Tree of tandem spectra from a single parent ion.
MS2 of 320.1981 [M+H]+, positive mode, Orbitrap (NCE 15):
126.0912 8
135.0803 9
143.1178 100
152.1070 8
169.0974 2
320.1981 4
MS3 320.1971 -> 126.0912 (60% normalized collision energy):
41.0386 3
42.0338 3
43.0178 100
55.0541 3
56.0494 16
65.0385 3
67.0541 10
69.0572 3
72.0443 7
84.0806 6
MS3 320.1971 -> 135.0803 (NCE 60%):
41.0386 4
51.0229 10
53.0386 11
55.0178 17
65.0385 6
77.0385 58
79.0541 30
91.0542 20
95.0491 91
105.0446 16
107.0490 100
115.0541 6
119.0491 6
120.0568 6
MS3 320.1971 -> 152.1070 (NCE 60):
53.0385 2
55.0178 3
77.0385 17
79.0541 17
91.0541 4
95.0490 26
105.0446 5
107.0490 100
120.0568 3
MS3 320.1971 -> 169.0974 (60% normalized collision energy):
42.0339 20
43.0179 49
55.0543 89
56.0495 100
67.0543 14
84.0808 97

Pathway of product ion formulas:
C17H26N3O3+ -(C10H14N2O2)-> C7H12NO+
C17H26N3O3+ -(C8H15N3O2)-> C9H11O+
C17H26N3O3+ -(C8H12N2O2)-> C9H14NO+
C17H26N3O3+ -(C9H13NO)-> C8H13N2O2+
Which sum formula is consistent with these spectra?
C17H25N3O3
2D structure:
CC(=O)N1CCC(NC(=O)NC(C)Cc2ccc(O)cc2)CC1
